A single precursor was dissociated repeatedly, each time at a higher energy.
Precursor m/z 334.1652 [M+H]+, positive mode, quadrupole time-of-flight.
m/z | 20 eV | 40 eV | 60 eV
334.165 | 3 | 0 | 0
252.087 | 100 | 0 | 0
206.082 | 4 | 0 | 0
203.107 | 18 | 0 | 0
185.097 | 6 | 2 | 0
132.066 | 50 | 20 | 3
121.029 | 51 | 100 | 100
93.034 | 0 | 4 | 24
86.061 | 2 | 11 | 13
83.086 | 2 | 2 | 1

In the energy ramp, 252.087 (C12H14NO5+) starts as the base peak and 121.029 (C7H5O2+) ends as it.
Q: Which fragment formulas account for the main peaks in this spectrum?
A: 252.087 C12H14NO5+, 203.107 C13H15O2+, 132.066 C5H10NO3+, 121.029 C7H5O2+, 93.034 C6H5O+, 86.061 C4H8NO+
Q: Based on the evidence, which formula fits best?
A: C18H23NO5
Q: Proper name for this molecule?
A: 4-[2-(cyclohexyloxy)benzoyl]morpholine-2-carboxylic acid
Q: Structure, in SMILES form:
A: O=C(O)C1CN(C(=O)c2ccccc2OC2CCCCC2)CCO1
